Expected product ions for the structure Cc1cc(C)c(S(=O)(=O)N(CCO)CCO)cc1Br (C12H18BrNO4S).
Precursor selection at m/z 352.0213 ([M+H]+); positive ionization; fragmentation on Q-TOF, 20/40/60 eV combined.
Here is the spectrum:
high (above 30% of base peak) at m/z 334.012 [C12H17BrNO3S+]	182.982 [C8H8Br+]	104.063 [C8H8+]	103.055 [C8H7+]	88.077 [C4H10NO+]	70.066 [C4H8N+].
